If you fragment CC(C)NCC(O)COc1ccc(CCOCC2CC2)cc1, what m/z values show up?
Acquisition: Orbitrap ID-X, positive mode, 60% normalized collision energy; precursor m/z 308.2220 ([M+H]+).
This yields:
    159.0804|7 = C11H11O+
    133.0646|15 = C9H9O+
    121.0647|28 = C8H9O+
    117.0697|6 = C9H9+
    116.1068|18 = C6H14NO+
    105.0696|18 = C8H9+
    98.0962|16 = C6H12N+
    93.0697|6 = C7H9+
    91.0540|22 = C7H7+
    84.0806|6 = C5H10N+
    79.0539|7 = C6H7+
    74.0598|54 = C3H8NO+
    72.0806|45 = C4H10N+
    58.0649|16 = C3H8N+
    56.0493|100 = C3H6N+
    55.0541|91 = C4H7+
